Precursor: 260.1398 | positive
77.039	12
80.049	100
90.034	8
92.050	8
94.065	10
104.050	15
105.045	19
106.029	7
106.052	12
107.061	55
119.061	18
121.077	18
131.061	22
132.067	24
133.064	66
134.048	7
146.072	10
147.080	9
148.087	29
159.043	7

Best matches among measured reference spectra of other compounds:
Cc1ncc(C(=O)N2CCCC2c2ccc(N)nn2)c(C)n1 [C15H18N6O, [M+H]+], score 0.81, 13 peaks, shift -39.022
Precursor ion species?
[M+H]+
Formula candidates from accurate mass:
C6H19ClFN7O (+0.6 ppm), C14H17N3O2 (+1.7 ppm), C11H18FN3O3 (-2.7 ppm), C11H21ClF3N (+4.1 ppm), C9H18ClN7 (+5.0 ppm); 12 CHNOPSFCl formulas within 10 ppm
Molecular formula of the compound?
C14H17N3O2
Which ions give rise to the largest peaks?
148.087 C8H10N3+, 146.072 C8H8N3+, 132.067 C8H8N2+, 131.061 C8H7N2+, 119.061 C7H7N2+, 94.065 C6H8N+, 80.049 C5H6N+, 77.039 C6H5+
Structure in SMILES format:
Cc1n[nH]c2cc(NC(=O)C3CCCOC3)ccc12
Which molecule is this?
N-(3-methyl-1H-indazol-6-yl)oxane-3-carboxamide
MS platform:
Bruker timsTOF Pro 2
Energy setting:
60 eV
CCS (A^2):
165.0
